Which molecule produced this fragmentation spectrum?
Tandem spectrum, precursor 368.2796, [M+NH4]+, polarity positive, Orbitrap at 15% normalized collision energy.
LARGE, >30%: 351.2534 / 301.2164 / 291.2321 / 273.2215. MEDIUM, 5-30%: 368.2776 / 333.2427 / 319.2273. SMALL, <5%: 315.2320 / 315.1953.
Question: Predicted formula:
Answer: C21H34O4
Question: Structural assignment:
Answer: C1CCC(C)(C(=O)OC)C2CCC(=C)C(CCC(C)CC(=O)O)C12C
Question: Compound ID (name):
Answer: 1-Naphthalenepentanoic acid, decahydro-5-(methoxycarbonyl)-beta,5,8a-trimethyl-2-methylene-
